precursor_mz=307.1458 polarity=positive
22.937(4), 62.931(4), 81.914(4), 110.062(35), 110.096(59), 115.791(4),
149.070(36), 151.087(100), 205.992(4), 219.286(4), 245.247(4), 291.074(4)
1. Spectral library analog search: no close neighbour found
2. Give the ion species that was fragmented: [M+H-NH3]+
3. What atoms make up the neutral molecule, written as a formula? C16H22FN3O3
4. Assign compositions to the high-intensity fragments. 151.087 C8H11N2O+; 149.070 C8H9N2O+; 110.096 C7H12N+
5. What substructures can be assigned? amide, imide, tertiary amine, urea, benzene ring, piperidine, aryl fluoride
6. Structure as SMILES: CC(C(=O)NC(N)=O)N1CCCC(OCc2ccccc2F)C1
7. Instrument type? Bruker timsTOF Pro 2
8. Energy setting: 40 eV
9. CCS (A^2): 171.1
